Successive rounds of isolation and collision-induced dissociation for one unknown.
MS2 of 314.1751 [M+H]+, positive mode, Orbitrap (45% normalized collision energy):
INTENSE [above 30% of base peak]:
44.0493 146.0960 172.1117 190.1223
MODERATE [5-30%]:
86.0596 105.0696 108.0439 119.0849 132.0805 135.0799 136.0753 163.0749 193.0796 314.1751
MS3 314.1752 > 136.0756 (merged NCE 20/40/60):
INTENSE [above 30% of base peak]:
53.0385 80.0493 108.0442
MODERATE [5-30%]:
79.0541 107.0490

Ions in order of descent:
C19H24NO3+ -(C11H14O2)-> C8H10NO+
Formula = C19H23NO3
Smiles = O=C(COc1ccc(C2CCCCC2)cc1)NCc1ccco1
